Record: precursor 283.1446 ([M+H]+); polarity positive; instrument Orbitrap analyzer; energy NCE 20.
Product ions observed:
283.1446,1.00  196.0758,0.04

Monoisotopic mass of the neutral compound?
282.1368
Molecular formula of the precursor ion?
C17H19N2O2+
Product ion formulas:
196.0758 C13H10NO+
m/z 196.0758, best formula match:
C13H10NO+
m/z 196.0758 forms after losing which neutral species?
C4H9NO
Elemental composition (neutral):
C17H18N2O2
From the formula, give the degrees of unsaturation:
10
Which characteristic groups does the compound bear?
amide, benzene ring, pyridine
Output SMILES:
Cc1cccc(-c2cncc(C(=O)NC3CCOC3)c2)c1
